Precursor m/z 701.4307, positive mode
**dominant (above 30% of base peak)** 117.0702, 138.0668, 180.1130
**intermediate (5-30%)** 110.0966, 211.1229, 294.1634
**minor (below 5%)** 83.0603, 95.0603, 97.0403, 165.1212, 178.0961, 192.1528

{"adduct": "[2M+H]+", "formula": "C21H26N4O", "fragments": "294.1634 C18H20N3O+; 211.1229 C14H15N2+; 180.1130 C9H14N3O+; 138.0668 C6H8N3O+; 117.0702 C9H9+; 110.0966 C7H12N+; 83.0603 C4H7N2+", "smiles": "Cn1ccnc1C1C(NCC=Cc2ccccc2)CCC(=O)N1C1CC1", "name": "(5R,6R)-1-cyclopropyl-6-(1-methyl-1H-imidazol-2-yl)-5-[(3-phenylprop-2-en-1-yl)amino]piperidin-2-one", "instrument": "Bruker timsTOF Pro 2", "collision_energy": "60 eV", "ccs": "261.6"}
